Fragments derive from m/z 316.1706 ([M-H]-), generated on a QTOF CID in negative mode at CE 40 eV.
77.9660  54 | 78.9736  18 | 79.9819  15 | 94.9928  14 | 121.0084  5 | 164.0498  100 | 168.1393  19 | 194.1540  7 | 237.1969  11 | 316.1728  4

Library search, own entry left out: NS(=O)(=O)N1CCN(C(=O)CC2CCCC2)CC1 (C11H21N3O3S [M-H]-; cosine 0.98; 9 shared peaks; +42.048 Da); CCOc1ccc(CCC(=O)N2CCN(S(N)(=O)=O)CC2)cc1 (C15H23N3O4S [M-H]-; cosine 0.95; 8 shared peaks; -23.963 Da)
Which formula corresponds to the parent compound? C14H27N3O3S
Give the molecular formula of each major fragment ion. 237.1969 C14H25N2O-; 194.1540 C12H20NO-; 168.1393 C10H18NO-; 164.0498 C4H10N3O2S-; 94.9928 H3N2O2S-; 79.9819 H2NO2S-; 78.9736 HNO2S-; 77.9660 NO2S-
Rings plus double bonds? 3
What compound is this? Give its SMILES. NS(=O)(=O)N1CCN(C(=O)CCCC2CCCCC2)CC1
